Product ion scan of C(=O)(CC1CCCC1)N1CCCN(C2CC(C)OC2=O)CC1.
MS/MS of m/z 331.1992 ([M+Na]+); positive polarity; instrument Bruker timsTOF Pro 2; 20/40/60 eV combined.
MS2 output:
above 30% of base peak | 331.1993 [C17H28N2NaO3+]
5-30% | 133.0292 177.0801 [C10H11NO2+] 218.1186 [C13H16NO2+] 245.1631 [C13H22N2NaO+] 263.1758 [C15H23N2O2+]
below 5% | 115.0534 161.0586
Collision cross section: 180.7
